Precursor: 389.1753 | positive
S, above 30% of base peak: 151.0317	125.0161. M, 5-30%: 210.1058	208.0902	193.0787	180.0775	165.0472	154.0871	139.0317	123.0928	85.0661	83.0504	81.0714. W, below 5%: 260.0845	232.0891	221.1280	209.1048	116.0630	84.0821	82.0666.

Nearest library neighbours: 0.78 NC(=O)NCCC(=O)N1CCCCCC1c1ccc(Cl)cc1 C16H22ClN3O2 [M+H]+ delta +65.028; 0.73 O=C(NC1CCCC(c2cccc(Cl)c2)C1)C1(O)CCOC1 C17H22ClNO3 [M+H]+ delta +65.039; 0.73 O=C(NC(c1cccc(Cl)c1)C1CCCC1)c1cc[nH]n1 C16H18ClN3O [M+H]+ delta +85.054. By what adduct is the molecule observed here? [M+H]+. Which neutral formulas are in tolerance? C13H28N2O11 (-3.3 ppm), C20H25ClN4O2 (+3.7 ppm), C14H30ClFN4O3S (-8.0 ppm); 108 CHNOPSFCl formulas within 10 ppm. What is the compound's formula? C20H25ClN4O2. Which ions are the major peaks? 210.1058 C12H17ClN+; 208.0902 C12H15ClN+; 180.0775 C8H10N3O2+; 165.0472 C10H10Cl+; 151.0317 C9H8Cl+; 139.0317 C8H8Cl+; 125.0161 C7H6Cl+; 85.0661 C5H9O+. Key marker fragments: 125.0161 = chlorobenzyl. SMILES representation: CC1(Cc2ccccc2Cl)CCCN1C(=O)c1cn(C2CCOCC2)nn1. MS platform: Bruker timsTOF Pro 2. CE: 40 eV. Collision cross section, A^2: 192.4.
